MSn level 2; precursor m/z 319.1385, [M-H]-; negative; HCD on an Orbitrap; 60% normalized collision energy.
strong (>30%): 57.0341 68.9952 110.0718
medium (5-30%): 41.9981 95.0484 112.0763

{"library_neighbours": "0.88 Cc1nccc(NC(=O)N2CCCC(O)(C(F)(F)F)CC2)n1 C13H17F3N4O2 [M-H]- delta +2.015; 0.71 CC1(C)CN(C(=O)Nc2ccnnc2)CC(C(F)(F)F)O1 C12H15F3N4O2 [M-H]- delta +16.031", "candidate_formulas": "C11H16N10O2 (0.0 ppm), C13H19F3N4O2 (-0.7 ppm), C12H23F3O6 (+3.4 ppm); 17 CHNOPSFCl formulas within 5 ppm", "formula": "C13H19F3N4O2", "smiles": "n1(C)nc(C)cc1NC(=O)N1CCCC(O)(C(F)(F)F)CC1"}
